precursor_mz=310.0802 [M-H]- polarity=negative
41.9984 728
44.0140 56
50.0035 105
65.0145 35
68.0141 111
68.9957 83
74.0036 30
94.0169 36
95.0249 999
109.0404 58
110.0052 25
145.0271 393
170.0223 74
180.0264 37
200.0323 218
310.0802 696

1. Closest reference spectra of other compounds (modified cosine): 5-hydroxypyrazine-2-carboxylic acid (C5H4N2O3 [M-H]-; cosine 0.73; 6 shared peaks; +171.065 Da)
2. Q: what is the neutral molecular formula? C14H12F3N3O2
3. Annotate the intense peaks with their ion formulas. 145.0271 C7H4F3-, 109.0404 C5H5N2O-, 95.0249 C4H3N2O-, 68.9957 CF3-, 41.9984 CNO-
4. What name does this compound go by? 2-METHOXY-N-{[4-(TRIFLUOROMETHYL)PHENYL]METHYL}PYRIMIDINE-5-CARBOXAMIDE
5. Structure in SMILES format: COc1ncc(C(=O)NCc2ccc(C(F)(F)F)cc2)cn1
6. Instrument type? Orbitrap ID-X, MSn scans merged into one pseudo-MS2
7. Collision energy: NCE 20/30/40/60 merged
